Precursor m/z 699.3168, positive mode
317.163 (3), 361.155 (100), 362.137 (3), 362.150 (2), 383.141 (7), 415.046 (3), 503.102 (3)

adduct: [2M+Na]+
formula: C17H23FN2O4
precursor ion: C34H46F2N4NaO8+
instrument: Bruker timsTOF Pro 2
collision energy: 20 eV
